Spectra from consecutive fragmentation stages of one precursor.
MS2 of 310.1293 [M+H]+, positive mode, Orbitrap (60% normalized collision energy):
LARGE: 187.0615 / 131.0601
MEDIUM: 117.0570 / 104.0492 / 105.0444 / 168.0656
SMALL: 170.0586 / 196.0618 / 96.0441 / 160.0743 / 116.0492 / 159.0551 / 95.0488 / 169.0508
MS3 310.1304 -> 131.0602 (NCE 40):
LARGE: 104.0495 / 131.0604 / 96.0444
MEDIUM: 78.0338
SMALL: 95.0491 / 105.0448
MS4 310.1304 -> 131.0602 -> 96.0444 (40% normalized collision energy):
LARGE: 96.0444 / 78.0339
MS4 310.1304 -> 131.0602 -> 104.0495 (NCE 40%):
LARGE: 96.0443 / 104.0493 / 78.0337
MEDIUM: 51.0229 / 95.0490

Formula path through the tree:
C16H16N5O2+ -(C8H9N3O2)-> C8H7N2+ -(CHN)-> C7H6N+
Q: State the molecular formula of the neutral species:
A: C16H15N5O2
Q: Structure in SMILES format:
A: O=C(Nc1cn[nH]c1-c1ccccn1)c1noc2c1CCCC2
